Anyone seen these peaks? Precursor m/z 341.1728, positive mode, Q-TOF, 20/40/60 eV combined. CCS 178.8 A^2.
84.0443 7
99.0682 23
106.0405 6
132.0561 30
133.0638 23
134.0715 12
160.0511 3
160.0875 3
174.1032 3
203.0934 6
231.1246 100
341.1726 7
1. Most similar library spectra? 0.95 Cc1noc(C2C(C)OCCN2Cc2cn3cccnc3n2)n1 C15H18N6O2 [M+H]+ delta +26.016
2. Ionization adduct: [M+H]+
3. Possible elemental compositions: C14H21FN6O3 (-1.2 ppm), C22H25FS (-1.7 ppm), C17H20N6O2 (+2.2 ppm), C15H19F3N6 (+9.4 ppm); 49 CHNOPSFCl formulas within 10 ppm
4. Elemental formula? C17H20N6O2
5. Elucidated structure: CC1OCCN(Cc2cn3cccnc3n2)C1c1nc(C2CC2)no1
